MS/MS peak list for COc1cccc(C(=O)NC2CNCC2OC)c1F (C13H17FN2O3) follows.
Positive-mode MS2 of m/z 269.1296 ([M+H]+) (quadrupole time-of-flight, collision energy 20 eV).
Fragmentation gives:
# over 30%
237.104 [C12H14FN2O2+], 269.130 [C13H18FN2O3+]
# 5 to 30%
68.050 [C4H6N+], 100.076 [C5H10NO+], 153.035 [C8H6FO2+], 170.062 [C8H9FNO2+]
# up to 5%
127.056 [C7H8FO+], 193.078 [C10H10FN2O+]
CCS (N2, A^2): 162.2
